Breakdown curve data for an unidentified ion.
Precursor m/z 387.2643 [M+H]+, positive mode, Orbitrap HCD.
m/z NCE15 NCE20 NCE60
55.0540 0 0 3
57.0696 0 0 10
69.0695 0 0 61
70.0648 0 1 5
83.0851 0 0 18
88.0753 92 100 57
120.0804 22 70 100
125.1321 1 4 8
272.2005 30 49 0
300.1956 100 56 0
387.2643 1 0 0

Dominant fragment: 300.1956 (C19H26NO2+) at low energy, 120.0804 (C8H10N+) at high energy.
Identify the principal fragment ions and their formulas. 300.1956 C19H26NO2+, 272.2005 C18H26NO+, 120.0804 C8H10N+, 88.0753 C4H10NO+, 83.0851 C6H11+, 69.0695 C5H9+. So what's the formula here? C23H34N2O3. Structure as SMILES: CC(C)C1CCC(C(=O)NC(Cc2ccccc2)C(=O)N2CCOCC2)CC1.
